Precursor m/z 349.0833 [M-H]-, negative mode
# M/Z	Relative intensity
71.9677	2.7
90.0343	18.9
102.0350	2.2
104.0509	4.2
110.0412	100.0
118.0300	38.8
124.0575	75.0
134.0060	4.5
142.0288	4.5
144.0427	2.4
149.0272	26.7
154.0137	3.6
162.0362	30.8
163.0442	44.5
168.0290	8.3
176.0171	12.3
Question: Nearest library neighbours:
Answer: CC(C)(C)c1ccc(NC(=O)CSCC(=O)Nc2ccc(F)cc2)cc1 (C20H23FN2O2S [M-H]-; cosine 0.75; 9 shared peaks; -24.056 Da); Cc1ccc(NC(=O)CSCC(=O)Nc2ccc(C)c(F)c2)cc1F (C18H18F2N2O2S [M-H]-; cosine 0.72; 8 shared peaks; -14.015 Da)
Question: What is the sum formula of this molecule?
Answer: C17H16F2N2O2S
Question: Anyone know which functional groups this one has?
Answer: amide, thioether, benzene ring, aryl fluoride
Question: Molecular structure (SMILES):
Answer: Cc1ccc(NC(=O)CSCC(=O)Nc2ccccc2F)cc1F
Question: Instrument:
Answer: Bruker timsTOF Pro 2
Question: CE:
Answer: 60 eV
Question: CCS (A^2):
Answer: 179.9
